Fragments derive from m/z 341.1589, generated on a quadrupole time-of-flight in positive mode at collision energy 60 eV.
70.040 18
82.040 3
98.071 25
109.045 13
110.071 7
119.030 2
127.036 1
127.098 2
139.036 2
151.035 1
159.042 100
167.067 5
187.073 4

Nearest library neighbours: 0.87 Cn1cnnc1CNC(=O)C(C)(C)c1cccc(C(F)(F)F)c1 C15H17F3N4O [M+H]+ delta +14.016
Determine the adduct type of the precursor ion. [M+H]+
Possible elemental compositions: C16H19F3N4O (+1.6 ppm), C15H24ClF3N2O (-3.8 ppm), C11H22F2N6O2S (+6.8 ppm); 50 CHNOPSFCl formulas within 10 ppm
Composition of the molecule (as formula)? C16H19F3N4O
functional_groups: amide; benzene ring; trifluoromethyl
Proposed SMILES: C(NC(=O)C(C)(C)c1cccc(C(F)(F)F)c1)c1nncn1CC
